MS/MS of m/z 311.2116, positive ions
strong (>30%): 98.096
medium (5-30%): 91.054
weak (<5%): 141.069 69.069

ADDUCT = [M+H]+
FORMULA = C20H26N2O
SMILES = c1ccc(COc2cccc(CNCC3CCNCC3)c2)cc1
INSTRUMENT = Orbitrap ID-X
COLLISION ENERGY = NCE 60
